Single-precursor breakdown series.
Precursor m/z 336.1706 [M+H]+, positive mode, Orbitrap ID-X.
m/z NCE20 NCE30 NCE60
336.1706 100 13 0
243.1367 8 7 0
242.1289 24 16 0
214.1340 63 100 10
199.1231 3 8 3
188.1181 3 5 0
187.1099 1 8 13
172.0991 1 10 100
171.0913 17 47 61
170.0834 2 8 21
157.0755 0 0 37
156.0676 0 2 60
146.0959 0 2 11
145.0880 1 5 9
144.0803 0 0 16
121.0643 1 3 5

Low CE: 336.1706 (C20H22N3O2+) most intense. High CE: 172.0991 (C11H12N2+) most intense.
Based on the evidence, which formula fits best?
C20H21N3O2
Structure, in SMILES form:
Cc1c(C=NNC(=O)C(C)Oc2ccccc2)c2ccccc2n1C
